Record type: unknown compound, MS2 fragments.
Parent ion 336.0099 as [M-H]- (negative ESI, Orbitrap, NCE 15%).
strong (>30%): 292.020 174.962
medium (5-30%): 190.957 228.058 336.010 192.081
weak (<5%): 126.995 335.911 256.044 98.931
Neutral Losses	CO2 (carbon dioxide) to 292.020
Formula	C15H12ClNO4S
Smiles	O=C(O)c1cccc2c1N(S(=O)(=O)c1ccccc1Cl)CC2
